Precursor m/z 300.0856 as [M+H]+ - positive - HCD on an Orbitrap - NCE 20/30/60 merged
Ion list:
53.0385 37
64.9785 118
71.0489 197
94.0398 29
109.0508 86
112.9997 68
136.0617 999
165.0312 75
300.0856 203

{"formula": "C10H14N5O4P", "smiles": "n1c(N)ncc2ncn(CC3(OCP(=O)(O)O)CC3)c12", "name": "Besifovir"}
